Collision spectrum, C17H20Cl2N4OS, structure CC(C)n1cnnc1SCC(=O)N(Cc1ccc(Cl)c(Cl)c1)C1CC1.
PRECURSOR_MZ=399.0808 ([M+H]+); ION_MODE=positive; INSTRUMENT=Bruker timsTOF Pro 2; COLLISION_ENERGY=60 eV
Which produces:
70.0402 98 C2H4N3+
89.0387 24 C7H5+
114.0123 999 C3H4N3S+
123.0001 112 C7H4Cl+
142.0073 407 C4H4N3OS+
158.9767 973 C7H5Cl2+
CCS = 185.8
